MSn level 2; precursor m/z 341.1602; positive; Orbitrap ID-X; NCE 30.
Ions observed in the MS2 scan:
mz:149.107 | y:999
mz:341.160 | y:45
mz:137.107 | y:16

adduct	[M+H]+
formula	C18H20N4O3
precursor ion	C18H21N4O3+
fragments	149.107 C9H13N2+
smiles	C(=O)(Cn1c(=O)oc2ccccc21)NCc1nn(C)c2c1CCCC2
